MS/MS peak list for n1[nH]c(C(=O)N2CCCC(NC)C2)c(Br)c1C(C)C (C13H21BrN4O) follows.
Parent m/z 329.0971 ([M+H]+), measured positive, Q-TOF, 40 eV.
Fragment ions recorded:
84.0812:12 199.9590:2 214.9818:100 298.0550:6
